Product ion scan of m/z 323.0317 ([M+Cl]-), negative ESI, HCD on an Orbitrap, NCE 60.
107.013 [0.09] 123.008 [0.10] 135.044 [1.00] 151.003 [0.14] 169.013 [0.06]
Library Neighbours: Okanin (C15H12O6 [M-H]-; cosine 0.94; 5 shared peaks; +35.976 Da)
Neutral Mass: 288.0634
Formula: C15H12O6
Fragments: 151.003 C7H3O4-; 135.044 C8H7O2-; 123.008 C6H3O3-; 107.013 C6H3O2-
Class: Phenylpropanoids and polyketides > Flavonoids
Np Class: Shikimates and Phenylpropanoids > Flavonoids > Flavanones
Smiles: c1cc2c(c(O)c1O)OC(c1ccc(O)c(O)c1)CC2=O
Name: Isookanin
Reported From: Acacia papyrocarpa, Acacia melanoxylon, Acacia confusa
